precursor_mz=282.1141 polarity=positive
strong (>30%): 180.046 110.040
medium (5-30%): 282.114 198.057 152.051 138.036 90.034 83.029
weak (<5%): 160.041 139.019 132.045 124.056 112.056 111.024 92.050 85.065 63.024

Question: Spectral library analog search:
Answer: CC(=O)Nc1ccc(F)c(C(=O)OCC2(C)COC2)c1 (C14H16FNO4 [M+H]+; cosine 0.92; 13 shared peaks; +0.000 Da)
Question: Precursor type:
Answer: [M+H]+
Question: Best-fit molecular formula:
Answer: C14H16FNO4
Question: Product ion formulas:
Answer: 198.057 C9H9FNO3+; 180.046 C9H7FNO2+; 138.036 C7H5FNO+; 110.040 C6H5FN+; 90.034 C6H4N+
Question: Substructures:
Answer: ester; amide; benzene ring; aryl fluoride
Question: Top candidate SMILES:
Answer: CC(=O)Nc1cc(C(=O)OCC2(C)COC2)ccc1F
Question: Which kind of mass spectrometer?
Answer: Bruker timsTOF Pro 2
Question: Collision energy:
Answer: stepped 20/40/60 eV
Question: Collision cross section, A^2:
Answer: 163.3
